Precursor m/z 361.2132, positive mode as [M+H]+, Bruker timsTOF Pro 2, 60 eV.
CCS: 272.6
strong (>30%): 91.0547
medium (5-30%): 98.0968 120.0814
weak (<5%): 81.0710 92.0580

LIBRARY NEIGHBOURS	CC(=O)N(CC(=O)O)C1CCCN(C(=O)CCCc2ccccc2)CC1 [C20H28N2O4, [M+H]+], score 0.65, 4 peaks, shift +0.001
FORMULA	C20H28N2O4
PRECURSOR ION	C20H29N2O4+
DIAGNOSTIC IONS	91.0547 = benzyl/tropylium
SMILES	COC(=O)C1(NC(=O)CCN(Cc2ccccc2)C(C)=O)CCCCC1
